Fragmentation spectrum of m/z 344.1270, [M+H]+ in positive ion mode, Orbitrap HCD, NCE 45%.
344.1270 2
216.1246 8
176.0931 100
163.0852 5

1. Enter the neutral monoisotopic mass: 343.1200
2. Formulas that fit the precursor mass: C13H23ClFNO6 (-0.2 ppm), C17H18ClN5O (-0.8 ppm), C15H14FN7O2 (+1.2 ppm), C15H22FN3OS2 (+2.6 ppm); 33 CHNOPSFCl formulas within 5 ppm
3. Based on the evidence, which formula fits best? C17H18ClN5O
4. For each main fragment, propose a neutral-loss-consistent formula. 216.1246 C11H14N5+, 176.0931 C8H10N5+, 163.0852 C7H9N5+
5. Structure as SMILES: CCc1cc(N2CCC(Oc3ccc(Cl)cc3)C2)n2ncnc2n1
